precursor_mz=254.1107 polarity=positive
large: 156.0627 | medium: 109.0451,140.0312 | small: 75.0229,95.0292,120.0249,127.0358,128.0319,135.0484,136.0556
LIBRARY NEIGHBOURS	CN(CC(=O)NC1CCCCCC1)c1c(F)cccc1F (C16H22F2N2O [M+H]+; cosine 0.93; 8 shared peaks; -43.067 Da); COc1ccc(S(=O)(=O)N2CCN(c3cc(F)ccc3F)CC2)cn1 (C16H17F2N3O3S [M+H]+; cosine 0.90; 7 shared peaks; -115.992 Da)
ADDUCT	[M+H]+
CANDIDATE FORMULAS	C9H14F3N3O2 (-1.5 ppm), C12H13F2N3O (+3.0 ppm), C8H20N3O2PS (+8.1 ppm); 11 CHNOPSFCl formulas within 10 ppm
FORMULA	C12H13F2N3O
FRAGMENTS	156.0627 C8H8F2N+, 140.0312 C7H4F2N+, 128.0319 C6H4F2N+, 127.0358 C7H5F2+, 109.0451 C7H6F+
SMILES	N#CCCNC(=O)CN(C)c1c(F)cccc1F
NAME	N-(2-cyanoethyl)-2-[(2,6-difluorophenyl)(methyl)amino]acetamide
INSTRUMENT	Bruker timsTOF Pro 2
COLLISION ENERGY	stepped 20/40/60 eV
CCS	150.5
